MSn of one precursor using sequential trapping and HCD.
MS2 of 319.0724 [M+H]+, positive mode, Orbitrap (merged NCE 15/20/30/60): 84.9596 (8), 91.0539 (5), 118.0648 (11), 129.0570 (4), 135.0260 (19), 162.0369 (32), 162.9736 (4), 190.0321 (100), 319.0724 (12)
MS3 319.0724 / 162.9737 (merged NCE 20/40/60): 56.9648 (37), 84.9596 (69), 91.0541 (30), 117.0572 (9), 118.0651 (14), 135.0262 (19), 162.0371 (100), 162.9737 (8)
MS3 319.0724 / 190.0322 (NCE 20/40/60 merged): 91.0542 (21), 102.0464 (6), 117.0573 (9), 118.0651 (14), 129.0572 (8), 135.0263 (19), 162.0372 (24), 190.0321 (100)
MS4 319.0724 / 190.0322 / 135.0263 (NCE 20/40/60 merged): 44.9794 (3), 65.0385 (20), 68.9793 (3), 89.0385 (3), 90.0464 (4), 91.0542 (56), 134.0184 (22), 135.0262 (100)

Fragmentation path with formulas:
C13H14F3N2O2S+, minus C3H6F3NO gives C10H8NOS+, minus C2HNO gives C8H7S+
formula: C13H13F3N2O2S
smiles: Cc1ccc(-c2c[nH]cc2C(=O)NCC(O)C(F)(F)F)s1
